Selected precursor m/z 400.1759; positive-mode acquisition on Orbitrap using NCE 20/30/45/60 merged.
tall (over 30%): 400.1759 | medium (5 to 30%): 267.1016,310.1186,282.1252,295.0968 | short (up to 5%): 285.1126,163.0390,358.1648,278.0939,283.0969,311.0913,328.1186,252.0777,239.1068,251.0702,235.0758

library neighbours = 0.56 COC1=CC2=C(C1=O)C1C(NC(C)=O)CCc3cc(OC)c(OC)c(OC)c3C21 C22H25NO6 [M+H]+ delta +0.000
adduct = [M+H]+
formula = C22H25NO6
class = Hydrocarbon derivatives > Tropones
np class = Alkaloids; Tyrosine alkaloids
smiles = C1Cc2cc(OC)c(OC)c(OC)c2-c2ccc(OC)c(=O)cc2C1NC(C)=O
name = colchicine
reported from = Colchicum autumnale, Colchicum speciosum, among others
